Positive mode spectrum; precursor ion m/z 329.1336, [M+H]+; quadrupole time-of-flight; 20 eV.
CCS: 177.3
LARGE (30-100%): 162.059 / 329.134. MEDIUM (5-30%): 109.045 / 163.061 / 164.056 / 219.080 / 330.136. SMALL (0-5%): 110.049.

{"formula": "C15H21FN2O3S", "smiles": "CN(Cc1ccc(F)cc1)C(=O)CN1CCCS(=O)(=O)CC1"}
